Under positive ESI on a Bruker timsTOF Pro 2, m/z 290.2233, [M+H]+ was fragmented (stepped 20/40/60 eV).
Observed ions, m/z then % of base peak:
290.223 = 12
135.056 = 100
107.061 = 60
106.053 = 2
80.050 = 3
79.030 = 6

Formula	C17H27N3O
Smiles	CCCC1(CCC)CCCN1C(=O)CCc1cnccn1
